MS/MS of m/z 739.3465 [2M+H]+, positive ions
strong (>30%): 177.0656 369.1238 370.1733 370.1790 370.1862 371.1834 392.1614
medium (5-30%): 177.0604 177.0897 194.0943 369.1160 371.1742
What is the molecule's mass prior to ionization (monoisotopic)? 369.1689
Which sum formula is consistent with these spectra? C20H23N3O4
Output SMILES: CC(C)(CNC(=O)c1ccc(CNC(N)=O)cc1)c1ccc2c(c1)OCO2
MS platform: Bruker timsTOF Pro 2
Which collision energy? stepped 20/40/60 eV
Collision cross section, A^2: 260.6
